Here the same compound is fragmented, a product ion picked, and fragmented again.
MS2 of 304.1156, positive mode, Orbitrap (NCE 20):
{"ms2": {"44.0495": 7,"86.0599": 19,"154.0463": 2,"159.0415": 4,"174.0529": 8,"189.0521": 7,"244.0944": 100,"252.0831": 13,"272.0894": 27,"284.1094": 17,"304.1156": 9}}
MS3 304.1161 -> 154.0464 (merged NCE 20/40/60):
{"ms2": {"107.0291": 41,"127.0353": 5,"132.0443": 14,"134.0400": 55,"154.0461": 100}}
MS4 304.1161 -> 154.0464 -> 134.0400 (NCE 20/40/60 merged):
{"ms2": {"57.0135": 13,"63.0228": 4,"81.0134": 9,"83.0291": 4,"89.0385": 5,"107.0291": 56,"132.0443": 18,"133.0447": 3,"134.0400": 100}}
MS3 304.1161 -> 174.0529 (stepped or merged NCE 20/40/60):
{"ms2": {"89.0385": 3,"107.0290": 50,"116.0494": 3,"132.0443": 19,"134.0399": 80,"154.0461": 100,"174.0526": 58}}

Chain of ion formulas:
C14H17F3NO3+ -(C6H10O3)-> C8H7F3N+
Which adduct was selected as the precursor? [M+H]+
Determine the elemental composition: C14H16F3NO3
What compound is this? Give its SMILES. COC(C(=O)NC1CC(O)C1)c1ccccc1C(F)(F)F
